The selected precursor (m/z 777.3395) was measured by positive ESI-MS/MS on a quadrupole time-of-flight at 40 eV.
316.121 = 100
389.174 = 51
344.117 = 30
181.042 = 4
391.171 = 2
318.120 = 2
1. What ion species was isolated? [2M+H]+
2. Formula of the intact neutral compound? C20H25ClN4O2
3. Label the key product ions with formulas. 344.117 C18H19ClN3O2+; 316.121 C17H19ClN3O+; 181.042 C10H10ClO+
4. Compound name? 5-[3-chloro-4-(propan-2-yl)benzoyl]-N,N,1-trimethyl-1H,4H,5H,6H,7H-pyrazolo[4,3-c]pyridine-4-carboxamide
5. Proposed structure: O=C(c1ccc(C(C)C)c(Cl)c1)N1CCc2c(cnn2C)C1C(=O)N(C)C
